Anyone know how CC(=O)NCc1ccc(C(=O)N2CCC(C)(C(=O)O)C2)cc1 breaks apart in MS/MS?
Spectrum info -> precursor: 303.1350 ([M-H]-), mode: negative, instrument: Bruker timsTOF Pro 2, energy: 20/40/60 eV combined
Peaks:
[148.0766,13] [C9H10NO-]
[191.0827,6] [C10H11N2O2-]
[259.1452,100] [C15H19N2O2-]
[303.1345,60] [C16H19N2O4-]
CCS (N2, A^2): 179.8
